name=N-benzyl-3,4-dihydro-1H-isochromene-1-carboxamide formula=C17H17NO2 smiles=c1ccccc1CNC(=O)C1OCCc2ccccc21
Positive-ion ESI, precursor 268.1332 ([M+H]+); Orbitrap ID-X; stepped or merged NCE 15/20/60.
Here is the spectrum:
+++ (above 30% of base peak) at m/z 91.054; 105.070; 133.065.
++ (5-30%) at m/z 55.018; 79.054; 103.054; 115.054; 223.112; 268.133.
+ (below 5%) at m/z 65.038; 95.049; 176.071.
